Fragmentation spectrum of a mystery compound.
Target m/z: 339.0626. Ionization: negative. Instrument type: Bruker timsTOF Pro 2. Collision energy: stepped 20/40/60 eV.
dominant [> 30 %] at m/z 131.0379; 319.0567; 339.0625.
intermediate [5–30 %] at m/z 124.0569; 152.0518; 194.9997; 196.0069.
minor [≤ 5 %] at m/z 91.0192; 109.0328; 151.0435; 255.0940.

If [M-H]- is correct, the neutral compound is 339.0626 + 1.0073 = 340.0699 Da.
Accurate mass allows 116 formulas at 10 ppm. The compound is C15H14F2N2O3S (+1.6 ppm, 9 rings plus double bonds).
Peak-by-peak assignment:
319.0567 C15H12FN2O3S-, loss of hydrogen fluoride (FH)
196.0069 C8H6NO3S-, loss of C7H7F2N
152.0518 C8H7FNO-, loss of C7H6FNO2S
131.0379 C8H5NO-, loss of C7H8F2NO2S
124.0569 C7H7FN-, loss of C8H6FNO3S
Explained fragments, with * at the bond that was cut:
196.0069 *c1ccc(S(*)(=O)=O)cc1NC(C)=O
152.0518 *c1ccc(F)c(NC(C)=O)c1
131.0379 *c1ccc(*)c(NC(C)=O)c1
124.0569 *Nc1cc(F)ccc1C
Best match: CC(=O)Nc1cc(S(=O)(=O)Nc2cc(F)ccc2C)ccc1F [C15H14F2N2O3S]
